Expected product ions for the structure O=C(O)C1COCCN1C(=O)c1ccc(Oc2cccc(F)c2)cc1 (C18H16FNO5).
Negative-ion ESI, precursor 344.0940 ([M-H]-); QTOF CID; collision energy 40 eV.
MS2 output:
'111.025': 48, '187.056': 100 [C12H8FO-], '231.046': 15
Collision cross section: 187.9
